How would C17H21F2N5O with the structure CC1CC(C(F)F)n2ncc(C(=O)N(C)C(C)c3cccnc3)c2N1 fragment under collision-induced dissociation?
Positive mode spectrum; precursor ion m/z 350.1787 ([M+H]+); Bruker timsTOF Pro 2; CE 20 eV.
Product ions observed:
350.180 : 166 (C17H22F2N5O+) / 245.122 : 230 (C10H15F2N4O+) / 214.079 : 1000 (C9H10F2N3O+) / 106.066 : 68
